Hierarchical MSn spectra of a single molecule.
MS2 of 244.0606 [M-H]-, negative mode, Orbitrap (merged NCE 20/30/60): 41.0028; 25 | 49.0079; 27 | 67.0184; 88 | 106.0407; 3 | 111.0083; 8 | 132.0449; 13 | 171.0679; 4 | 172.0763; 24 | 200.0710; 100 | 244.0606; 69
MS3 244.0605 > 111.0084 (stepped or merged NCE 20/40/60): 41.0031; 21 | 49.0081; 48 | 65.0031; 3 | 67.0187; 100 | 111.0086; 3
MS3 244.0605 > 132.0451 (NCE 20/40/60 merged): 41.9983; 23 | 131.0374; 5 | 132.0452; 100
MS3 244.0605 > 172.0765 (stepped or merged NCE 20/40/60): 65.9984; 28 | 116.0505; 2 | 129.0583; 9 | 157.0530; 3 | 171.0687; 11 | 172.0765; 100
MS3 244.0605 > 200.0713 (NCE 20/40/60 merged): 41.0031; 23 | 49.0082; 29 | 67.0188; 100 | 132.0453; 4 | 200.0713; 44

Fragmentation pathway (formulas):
C13H10NO4- -(C5H4O3)-> C8H6NO-
C13H10NO4- -(C2O3)-> C11H10NO-
C13H10NO4- -(CO2)-> C12H10NO2-
Which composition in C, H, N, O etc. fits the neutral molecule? C13H11NO4
Please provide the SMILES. O=C(Nc1c(C)cccc1C(=O)O)c1ccco1
